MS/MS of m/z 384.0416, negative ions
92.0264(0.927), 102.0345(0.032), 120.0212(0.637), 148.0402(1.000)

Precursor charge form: [M+HCOO]-. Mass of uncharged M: 339.0429. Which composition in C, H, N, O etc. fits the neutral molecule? C16H15Cl2NO3. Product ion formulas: 148.0402 C8H6NO2-; 102.0345 C7H4N-. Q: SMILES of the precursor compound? O=C(NCCO)c1ccc(OCc2ccc(Cl)c(Cl)c2)cc1. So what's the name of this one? 4-[(3,4-dichlorophenyl)methoxy]-N-(2-hydroxyethyl)benzamide. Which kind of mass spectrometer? Bruker timsTOF Pro 2. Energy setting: 60 eV. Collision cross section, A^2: 263.3.
